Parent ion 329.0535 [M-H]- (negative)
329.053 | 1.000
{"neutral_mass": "330.0609", "candidate_formulas": "C15H14N4OS2 (-0.4 ppm), C7H15F4N2O6P (+1.2 ppm), C17H9F3N2O2 (-2.5 ppm), C13H15ClN2O6 (-3.3 ppm), C10H9F3N8S (-4.6 ppm); 51 CHNOPSFCl formulas within 5 ppm", "formula": "C15H14N4OS2", "instrument": "Orbitrap ID-X", "collision_energy": "NCE 20%"}
